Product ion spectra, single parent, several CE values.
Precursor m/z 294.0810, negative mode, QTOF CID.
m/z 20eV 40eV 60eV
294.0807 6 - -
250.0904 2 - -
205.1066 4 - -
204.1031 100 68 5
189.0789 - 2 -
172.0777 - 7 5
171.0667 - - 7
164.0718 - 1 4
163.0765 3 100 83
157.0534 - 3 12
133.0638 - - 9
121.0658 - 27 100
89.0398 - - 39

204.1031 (C12H14NO2-) is most intense at low collision energy but is overtaken by 121.0658 (C8H9O-) at high collision energy.
What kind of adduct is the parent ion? [M-H]-. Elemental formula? C14H17NO4S. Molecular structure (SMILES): COCc1cccc(C(=O)NC2(C(=O)O)CCSC2)c1.
